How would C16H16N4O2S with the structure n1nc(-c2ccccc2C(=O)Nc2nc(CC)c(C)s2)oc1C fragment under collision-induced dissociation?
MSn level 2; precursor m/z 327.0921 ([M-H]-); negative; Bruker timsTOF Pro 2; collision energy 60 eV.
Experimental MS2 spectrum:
83.990=40;
102.034=999 (C7H4N-);
106.053=204;
140.042=202 (C6H8N2S-);
145.041=344 (C8H5N2O-);
170.035=866 (C9H4N3O-)
